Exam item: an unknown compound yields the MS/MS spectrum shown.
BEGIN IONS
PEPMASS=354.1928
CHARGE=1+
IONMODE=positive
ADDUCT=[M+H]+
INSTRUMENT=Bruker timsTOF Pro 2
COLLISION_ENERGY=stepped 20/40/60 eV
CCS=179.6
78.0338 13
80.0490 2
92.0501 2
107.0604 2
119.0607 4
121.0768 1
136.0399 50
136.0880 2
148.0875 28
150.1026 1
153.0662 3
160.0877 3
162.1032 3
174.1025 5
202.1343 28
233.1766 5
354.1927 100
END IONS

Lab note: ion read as [M+H]+, so M = 354.1928 - 1.0073 = 353.1855 Da.
How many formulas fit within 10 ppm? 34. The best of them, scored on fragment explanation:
C19H23N5O2 +1.0 ppm, 100%
C16H24FN5O3 -2.2 ppm, 100%
C14H24ClN9 +3.4 ppm, 100%
Both C19H23N5O2 and C14H24ClN9 annotate the same product ions, yet the formula is C19H23N5O2 (+1.0 ppm, RDBE 11).
Taking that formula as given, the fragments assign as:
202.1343 C12H16N3+, loss of C7H8N2O2
174.1025 C10H12N3+, loss of C9H12N2O2
148.0875 C8H10N3+, loss of C11H14N2O2
136.0399 C7H6NO2+, loss of C12H18N4
78.0338 C5H4N+, loss of C14H20N4O2
Substructure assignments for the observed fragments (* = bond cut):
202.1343 *CC1CCCN1c1ncnc2c1CCC2
174.1025 *CCCN(*)c1ncnc2c1CCC2
148.0875 *CN(*)c1ncnc2c1CCC2
136.0399 *C(=O)c1cnccc1OC
Result: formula C19H23N5O2, SMILES COc1ccncc1C(=O)NCC1CCCN1c1ncnc2c1CCC2
